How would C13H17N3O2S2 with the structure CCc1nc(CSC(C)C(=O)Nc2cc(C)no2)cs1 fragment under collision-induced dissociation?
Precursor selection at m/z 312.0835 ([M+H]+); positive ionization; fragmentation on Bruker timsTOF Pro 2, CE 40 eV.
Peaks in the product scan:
s [>30%]: 126.0378
m [5-30%]: 70.9960, 186.0413
w [<5%]: 99.0557
Collision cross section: 167.2
